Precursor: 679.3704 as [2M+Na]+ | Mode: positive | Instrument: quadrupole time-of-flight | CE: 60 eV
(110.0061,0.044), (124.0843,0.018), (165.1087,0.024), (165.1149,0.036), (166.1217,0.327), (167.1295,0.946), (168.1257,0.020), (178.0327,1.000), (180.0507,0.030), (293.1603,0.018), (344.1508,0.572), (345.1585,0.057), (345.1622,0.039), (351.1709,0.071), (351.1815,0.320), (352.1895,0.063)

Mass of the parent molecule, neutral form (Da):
328.1899
What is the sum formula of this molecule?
C18H24N4O2
Assign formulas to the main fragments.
167.1295 C8H15N4+, 165.1149 C8H13N4+
IHD?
9
Which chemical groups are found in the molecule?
amide; alcohol; benzene ring
Any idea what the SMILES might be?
Cc1cccc(C(=O)NC2CCCCC2n2cc(CO)nn2)c1C
